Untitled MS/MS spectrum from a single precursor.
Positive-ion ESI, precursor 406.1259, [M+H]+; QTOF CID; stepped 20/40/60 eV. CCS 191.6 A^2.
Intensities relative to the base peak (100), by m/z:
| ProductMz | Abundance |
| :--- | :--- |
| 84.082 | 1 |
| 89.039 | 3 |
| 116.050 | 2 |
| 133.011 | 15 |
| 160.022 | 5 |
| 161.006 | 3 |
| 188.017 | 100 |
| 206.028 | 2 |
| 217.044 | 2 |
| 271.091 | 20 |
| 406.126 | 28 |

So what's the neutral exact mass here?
405.1181
Formula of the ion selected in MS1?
C19H24N3O3S2+
List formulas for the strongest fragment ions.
271.091 C15H15N2OS+, 188.017 C10H6NOS+, 160.022 C9H6NS+
Elemental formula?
C19H23N3O3S2
What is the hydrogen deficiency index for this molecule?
10
Give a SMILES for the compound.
c1(-c2ccccc2)scnc1C(=O)N1CCC(S(=O)(=O)N2CCCC2)CC1
